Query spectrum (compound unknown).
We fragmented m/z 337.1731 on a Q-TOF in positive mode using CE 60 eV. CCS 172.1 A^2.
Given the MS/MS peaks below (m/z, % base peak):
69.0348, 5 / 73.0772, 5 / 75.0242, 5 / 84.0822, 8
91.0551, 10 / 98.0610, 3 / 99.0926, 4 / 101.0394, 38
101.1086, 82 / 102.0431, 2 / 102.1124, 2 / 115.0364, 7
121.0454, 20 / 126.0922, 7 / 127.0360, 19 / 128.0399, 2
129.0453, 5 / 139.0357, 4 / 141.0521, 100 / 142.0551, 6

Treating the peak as [M+H]+ leaves a neutral of 337.1731 - 1.0073 = 336.1658 Da.
Considering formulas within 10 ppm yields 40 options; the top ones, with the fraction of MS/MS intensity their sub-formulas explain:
C13H20N8O3 0.0 ppm, 93%
C11H22F2N8S +0.6 ppm, 84%
C18H22F2N2O2 +2.6 ppm, 99%
C11H19F3N8O +7.2 ppm, 87%
C17H24N2O5 -8.0 ppm, 91%
Since C18H22F2N2O2 explains more fragment intensity than any rival, it was chosen (+2.6 ppm, RDBE 8).
Peak-by-peak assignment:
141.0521 C8H7F2+, loss of C10H16N2O2
127.0360 C7H5F2+, loss of C11H18N2O2
126.0922 C7H12NO+, loss of C11H11F2NO
115.0364 C6H5F2+, loss of C12H18N2O2
101.1086 C5H13N2+, loss of C13H10F2O2
84.0822 C5H10N+, loss of C13H13F2NO2
69.0348 C4H5O+, loss of C14H18F2N2O
Parts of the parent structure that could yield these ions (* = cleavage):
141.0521 *CCc1cccc(F)c1F
127.0360 *Cc1cccc(F)c1F
115.0364 *c1cccc(F)c1F
101.1086 *N1CCCN(*)CC1
Identified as O=C(CCc1cccc(F)c1F)N1CCCN(C(=O)C2CC2)CC1 (molecular formula C18H22F2N2O2).
